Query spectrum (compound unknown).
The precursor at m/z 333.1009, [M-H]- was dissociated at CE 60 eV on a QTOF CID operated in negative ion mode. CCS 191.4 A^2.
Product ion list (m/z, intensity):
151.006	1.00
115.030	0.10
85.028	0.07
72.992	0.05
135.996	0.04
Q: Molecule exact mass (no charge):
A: 334.1084
Q: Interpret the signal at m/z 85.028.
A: C4H5O2-
Q: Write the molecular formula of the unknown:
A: C17H19ClN2O3
Q: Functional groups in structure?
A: carboxylic acid; aniline nitrogen; nitrile; benzene ring; piperidine; aryl chloride
Q: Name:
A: (2R,5S)-5-[1-(4-chloro-2-cyanophenyl)piperidin-4-yl]oxolane-2-carboxylic acid
Q: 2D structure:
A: N#Cc1cc(Cl)ccc1N1CCC(C2CCC(C(=O)O)O2)CC1
